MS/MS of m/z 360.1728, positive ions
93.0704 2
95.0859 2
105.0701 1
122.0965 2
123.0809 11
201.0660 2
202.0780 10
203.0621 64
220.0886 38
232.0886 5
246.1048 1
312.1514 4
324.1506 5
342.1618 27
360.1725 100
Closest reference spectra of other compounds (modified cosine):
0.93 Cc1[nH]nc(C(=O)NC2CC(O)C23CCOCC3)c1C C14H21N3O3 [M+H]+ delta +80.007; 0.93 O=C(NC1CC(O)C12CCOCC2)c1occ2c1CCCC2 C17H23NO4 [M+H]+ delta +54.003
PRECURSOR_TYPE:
[M+H]+
Assigned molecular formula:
C19H22FN3O3
What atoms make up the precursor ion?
C19H23FN3O3+
Give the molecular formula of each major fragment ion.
342.1618 C19H21FN3O2+, 220.0886 C11H11FN3O+, 203.0621 C11H8FN2O+
double_bond_equivalents:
10
Structure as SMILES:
Cc1cc(C(=O)NC2CC(O)C23CCOCC3)nn1-c1cccc(F)c1
Instrument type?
Bruker timsTOF Pro 2
CE:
20 eV
Collision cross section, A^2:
188.8
